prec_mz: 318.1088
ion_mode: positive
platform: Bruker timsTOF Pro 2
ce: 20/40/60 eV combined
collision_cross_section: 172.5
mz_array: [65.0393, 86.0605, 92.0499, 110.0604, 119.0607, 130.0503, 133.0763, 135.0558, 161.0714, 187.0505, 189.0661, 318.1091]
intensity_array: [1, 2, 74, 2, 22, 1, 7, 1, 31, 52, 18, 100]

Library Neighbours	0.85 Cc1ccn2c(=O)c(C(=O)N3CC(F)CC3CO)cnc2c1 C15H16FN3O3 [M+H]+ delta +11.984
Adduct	[M+H]+
Candidate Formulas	C14H21FNO2PS (+0.2 ppm), C15H15N3O5 (+1.1 ppm), C10H21FNO7P (-7.7 ppm), C11H21ClFNO6 (-8.3 ppm), C13H14F3N3O3 (+8.8 ppm); 51 CHNOPSFCl formulas within 10 ppm
Formula	C15H15N3O5
Fragments	189.0661 C10H9N2O2+, 187.0505 C10H7N2O2+, 161.0714 C9H9N2O+, 133.0763 C8H9N2+, 119.0607 C7H7N2+
Name	4-{8-methyl-4-oxo-4H-pyrido[1,2-a]pyrimidine-3-carbonyl}morpholine-2-carboxylic acid
Smiles	Cc1ccn2c(=O)c(C(=O)N3CCOC(C(=O)O)C3)cnc2c1
